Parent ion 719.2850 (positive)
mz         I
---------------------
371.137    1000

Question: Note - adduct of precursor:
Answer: [2M+Na]+
Question: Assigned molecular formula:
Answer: C21H20N2O3
Question: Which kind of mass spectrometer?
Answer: Bruker timsTOF Pro 2
Question: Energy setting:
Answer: 40 eV
Question: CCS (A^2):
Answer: 261.6
